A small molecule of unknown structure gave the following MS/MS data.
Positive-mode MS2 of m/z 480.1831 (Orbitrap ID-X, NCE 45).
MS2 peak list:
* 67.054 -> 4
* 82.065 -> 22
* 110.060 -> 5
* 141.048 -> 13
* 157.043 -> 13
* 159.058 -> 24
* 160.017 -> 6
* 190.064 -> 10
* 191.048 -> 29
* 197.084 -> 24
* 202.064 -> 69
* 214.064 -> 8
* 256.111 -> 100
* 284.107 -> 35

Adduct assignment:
[M+H]+
State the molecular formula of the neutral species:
C22H30ClN5O3S
Structure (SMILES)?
c1c(Cl)cccc1N1CCN(C(=O)C2CCN(S(=O)(=O)c3cn(C(C)C)cn3)CC2)CC1
Name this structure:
1-(3-CHLOROPHENYL)-4-(1-{[1-(PROPAN-2-YL)-1H-IMIDAZOL-4-YL]SULFONYL}PIPERIDINE-4-CARBONYL)PIPERAZINE
